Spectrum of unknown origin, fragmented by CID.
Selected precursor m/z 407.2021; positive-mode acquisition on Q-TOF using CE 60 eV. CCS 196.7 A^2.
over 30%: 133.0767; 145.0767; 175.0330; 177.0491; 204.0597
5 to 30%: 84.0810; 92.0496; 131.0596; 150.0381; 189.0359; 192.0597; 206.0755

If [M+H]+ is correct, the neutral compound is 407.2021 - 1.0073 = 406.1948 Da.
Candidates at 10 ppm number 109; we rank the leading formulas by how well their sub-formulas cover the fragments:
C12H27N10O4P -1.5 ppm, 100%
C16H25F3N6O3 +2.0 ppm, 100%
C22H26N6S +2.1 ppm, 100%
C21H31ClN4S -2.4 ppm, 100%
Fragment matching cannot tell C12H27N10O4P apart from C22H26N6S; the correct formula is C22H26N6S (+2.1 ppm, RDBE 13).
Product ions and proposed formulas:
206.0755 C10H12N3S+, loss of C12H15N3
204.0597 C10H10N3S+, loss of C12H17N3
192.0597 C9H10N3S+, loss of C13H17N3
189.0359 C9H7N3S+, loss of C13H20N3
177.0491 C9H9N2S+, loss of C13H18N4
175.0330 C9H7N2S+, loss of C13H20N4
145.0767 C9H9N2+, loss of C13H18N4S
133.0767 C8H9N2+, loss of C14H18N4S
84.0810 C5H10N+, loss of C17H17N5S
Annotated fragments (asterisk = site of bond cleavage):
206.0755 *CNc1nc(C*)nc2sc(C)c(C)c12
204.0597 *CNc1nc(C*)nc2sc(C)c(C)c12
177.0491 *Cc1nc(*)c2c(C)c(C)sc2n1
175.0330 *Cc1nc(*)c2c(C)c(C)sc2n1
All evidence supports C22H26N6S with the connectivity Cc1sc2nc(CN3CCCC3)nc(NCc3nc4ccccc4n3C)c2c1C.
